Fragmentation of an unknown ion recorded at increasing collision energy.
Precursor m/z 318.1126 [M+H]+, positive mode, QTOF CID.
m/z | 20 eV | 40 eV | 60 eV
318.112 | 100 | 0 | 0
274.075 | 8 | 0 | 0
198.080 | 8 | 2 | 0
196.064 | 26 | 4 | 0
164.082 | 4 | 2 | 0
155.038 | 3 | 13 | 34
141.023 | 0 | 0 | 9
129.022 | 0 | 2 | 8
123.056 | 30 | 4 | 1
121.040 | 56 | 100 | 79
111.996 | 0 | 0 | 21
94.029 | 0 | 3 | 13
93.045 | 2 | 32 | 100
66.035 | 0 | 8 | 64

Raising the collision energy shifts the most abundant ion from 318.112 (C15H17ClN5O+) to 93.045 (C5H5N2+).
{"fragments": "196.064 C9H11ClN3+, 155.038 C7H8ClN2+, 123.056 C6H7N2O+, 121.040 C6H5N2O+, 111.996 C5H3ClN+, 94.029 C5H4NO+, 93.045 C5H5N2+, 66.035 C4H4N+", "formula": "C15H16ClN5O", "smiles": "Cc1ncncc1C(=O)N1CCN(c2ccc(Cl)cn2)CC1"}
